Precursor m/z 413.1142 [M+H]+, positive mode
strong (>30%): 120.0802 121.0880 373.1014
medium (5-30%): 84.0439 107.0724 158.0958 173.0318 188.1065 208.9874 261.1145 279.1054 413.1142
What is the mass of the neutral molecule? 412.1068. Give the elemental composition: C19H19F3N2O3S. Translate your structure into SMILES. Cc1ccc(N2CC(CNS(=O)(=O)c3cccc(C(F)(F)F)c3)CC2=O)cc1. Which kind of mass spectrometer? Orbitrap ID-X. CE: NCE 45%.
